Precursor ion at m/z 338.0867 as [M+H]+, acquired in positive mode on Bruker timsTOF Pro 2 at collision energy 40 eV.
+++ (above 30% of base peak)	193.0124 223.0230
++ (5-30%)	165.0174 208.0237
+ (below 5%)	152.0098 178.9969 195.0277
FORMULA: C16H16FNO4S
NAME: methyl 4-fluoro-3-{[(oxolan-3-yl)formamido]methyl}-1-benzothiophene-2-carboxylate
SMILES: COC(=O)c1sc2cccc(F)c2c1CNC(=O)C1CCOC1
